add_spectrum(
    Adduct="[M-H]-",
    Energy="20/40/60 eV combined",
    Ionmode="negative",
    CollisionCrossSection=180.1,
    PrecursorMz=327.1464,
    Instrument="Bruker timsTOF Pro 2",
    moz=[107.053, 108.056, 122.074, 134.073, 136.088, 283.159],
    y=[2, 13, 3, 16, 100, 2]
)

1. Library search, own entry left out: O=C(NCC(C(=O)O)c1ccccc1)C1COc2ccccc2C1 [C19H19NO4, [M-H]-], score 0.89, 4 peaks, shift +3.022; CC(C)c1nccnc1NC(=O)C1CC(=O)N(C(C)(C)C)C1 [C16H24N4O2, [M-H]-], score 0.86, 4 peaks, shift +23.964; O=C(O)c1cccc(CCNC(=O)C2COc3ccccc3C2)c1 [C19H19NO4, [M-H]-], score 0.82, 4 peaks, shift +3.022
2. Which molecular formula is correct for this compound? C17H20N4O3
3. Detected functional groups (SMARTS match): carboxylic acid; tertiary amine; benzene ring
4. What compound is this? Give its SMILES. c1cccc2c1OCCN(Cc1nnc3n1CCCC3)C2C(=O)O
